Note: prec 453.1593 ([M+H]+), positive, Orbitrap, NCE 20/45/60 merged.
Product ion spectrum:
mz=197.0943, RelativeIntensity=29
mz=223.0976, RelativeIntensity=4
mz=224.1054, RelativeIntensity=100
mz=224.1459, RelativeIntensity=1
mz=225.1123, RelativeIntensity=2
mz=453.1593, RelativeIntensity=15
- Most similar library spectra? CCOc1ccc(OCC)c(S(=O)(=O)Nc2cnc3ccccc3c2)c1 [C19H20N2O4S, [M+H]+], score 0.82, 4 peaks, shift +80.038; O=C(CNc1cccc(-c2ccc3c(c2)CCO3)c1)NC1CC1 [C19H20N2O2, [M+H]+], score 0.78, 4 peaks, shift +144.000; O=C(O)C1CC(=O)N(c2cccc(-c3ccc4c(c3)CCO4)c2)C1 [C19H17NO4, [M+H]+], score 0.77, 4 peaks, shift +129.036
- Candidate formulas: C23H24N4O4S (+0.4 ppm), C18H27F2N2O7P (-0.8 ppm), C20H31ClF2N2OS2 (-3.1 ppm), C19H32O8S2 (-4.1 ppm); 135 CHNOPSFCl formulas within 5 ppm
- Which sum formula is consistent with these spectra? C23H24N4O4S
- Which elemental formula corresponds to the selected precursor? C23H25N4O4S+
- Write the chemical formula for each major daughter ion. 223.0976 C13H11N4+
- Chemical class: Organoheterocyclic compounds > Azoles > Imidazoles
- List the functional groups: aniline nitrogen; sulfonamide; benzene ring; imidazole; pyrimidine
- Structure, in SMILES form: CCOc1ccc(S(=O)(=O)Nc2ccc(-c3cn4ccc(C)nc4n3)cc2)c(OCC)c1
